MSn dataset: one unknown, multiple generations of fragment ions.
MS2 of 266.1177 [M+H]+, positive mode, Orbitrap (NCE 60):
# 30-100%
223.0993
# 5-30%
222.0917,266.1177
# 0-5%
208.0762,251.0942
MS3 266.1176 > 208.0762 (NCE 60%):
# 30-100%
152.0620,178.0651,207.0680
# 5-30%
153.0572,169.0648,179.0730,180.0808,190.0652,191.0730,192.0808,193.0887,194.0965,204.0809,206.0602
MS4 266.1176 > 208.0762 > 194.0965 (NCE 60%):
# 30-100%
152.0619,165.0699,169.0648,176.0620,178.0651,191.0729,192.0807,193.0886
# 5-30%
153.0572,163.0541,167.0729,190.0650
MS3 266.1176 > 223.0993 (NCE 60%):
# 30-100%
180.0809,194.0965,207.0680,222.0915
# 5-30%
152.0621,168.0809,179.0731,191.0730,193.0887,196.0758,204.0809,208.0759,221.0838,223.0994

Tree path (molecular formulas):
C17H16NO2+ -(C3H6O)-> C14H10NO+
C17H16NO2+ -(C2H3O)-> C15H13NO+
Deduce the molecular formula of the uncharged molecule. C17H15NO2
What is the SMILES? COc1ccc2c(-c3ccc(O)c(C)c3)ccnc2c1
